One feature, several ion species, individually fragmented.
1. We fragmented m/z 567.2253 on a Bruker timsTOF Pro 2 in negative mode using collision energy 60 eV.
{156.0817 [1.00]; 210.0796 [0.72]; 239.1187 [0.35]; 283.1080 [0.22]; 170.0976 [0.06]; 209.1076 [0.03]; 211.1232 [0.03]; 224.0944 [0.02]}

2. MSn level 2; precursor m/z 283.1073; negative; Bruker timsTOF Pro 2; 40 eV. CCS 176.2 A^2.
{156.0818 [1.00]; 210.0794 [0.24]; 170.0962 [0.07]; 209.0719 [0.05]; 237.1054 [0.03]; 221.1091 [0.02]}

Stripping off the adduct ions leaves 284.1163 from 567.2253 as [2M-H]-, 284.1146 from 283.1073 as [M-H]-.
formula	C16H16N2O3
fragments	from the [2M-H]- precursor, 283.1080 C16H15N2O3-; 239.1187 C15H15N2O-; 211.1232 C14H15N2-; 209.1076 C14H13N2-; 156.0817 C11H10N-
smiles	Cc1ccc2nc(C)c(C(=O)NC3(C(=O)O)CC3)cc2c1
